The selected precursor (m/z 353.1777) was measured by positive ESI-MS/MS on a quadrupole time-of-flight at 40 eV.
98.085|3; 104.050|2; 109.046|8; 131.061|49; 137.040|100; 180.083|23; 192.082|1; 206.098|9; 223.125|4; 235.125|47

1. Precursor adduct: [M+H]+
2. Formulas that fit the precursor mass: C20H21FN4O (+1.4 ppm), C12H22F6N4O (+1.8 ppm), C15H21F5N4 (+5.1 ppm), C19H25FO5 (+5.2 ppm); 52 CHNOPSFCl formulas within 10 ppm
3. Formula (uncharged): C20H21FN4O
4. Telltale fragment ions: 109.046 = fluorobenzyl
5. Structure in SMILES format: Cc1cc(F)cc(C(=O)N2CCN(Cc3nc4ccccc4[nH]3)CC2)c1
